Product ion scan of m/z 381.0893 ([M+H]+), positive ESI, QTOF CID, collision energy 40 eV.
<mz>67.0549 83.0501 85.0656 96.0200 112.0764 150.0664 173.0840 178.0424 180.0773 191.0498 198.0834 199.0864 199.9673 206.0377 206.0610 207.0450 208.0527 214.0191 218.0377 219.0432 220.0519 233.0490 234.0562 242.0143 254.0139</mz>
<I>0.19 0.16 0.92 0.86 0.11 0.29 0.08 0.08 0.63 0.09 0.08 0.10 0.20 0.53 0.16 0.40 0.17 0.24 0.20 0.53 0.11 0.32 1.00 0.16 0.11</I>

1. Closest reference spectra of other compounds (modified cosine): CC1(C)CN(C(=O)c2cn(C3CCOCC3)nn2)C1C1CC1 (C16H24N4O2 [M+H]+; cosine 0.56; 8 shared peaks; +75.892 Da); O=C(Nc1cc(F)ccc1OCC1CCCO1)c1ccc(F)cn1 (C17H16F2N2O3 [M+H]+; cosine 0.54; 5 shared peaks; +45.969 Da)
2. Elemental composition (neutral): C17H18Cl2N4O2
3. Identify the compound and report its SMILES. O=C(c1cn(C2CCOCC2)nn1)N1CCCc2c(Cl)cc(Cl)cc21
